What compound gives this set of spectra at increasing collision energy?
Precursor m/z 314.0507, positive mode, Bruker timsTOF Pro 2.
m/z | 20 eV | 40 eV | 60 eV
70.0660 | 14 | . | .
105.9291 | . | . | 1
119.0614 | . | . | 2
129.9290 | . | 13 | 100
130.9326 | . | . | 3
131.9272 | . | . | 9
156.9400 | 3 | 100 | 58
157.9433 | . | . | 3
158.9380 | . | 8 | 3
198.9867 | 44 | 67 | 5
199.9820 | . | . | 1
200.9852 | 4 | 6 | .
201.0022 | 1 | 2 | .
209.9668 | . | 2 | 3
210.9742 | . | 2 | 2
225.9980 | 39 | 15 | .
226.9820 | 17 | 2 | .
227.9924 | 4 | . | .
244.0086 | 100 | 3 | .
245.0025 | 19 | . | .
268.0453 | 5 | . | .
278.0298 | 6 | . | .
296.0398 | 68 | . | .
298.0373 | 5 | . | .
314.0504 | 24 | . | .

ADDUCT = [M+H]+
FRAGMENTS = 296.0398 C12H15BrN3O+, 244.0086 C8H11BrN3O+, 226.9820 C8H8BrN2O+, 225.9980 C8H9BrN3+, 198.9867 C7H8BrN2+, 156.9400 C4H2BrN2+, 70.0660 C4H8N+
FORMULA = C12H16BrN3O2
SMILES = C=CC(CO)NC(=O)c1nc(C(C)C)ncc1Br
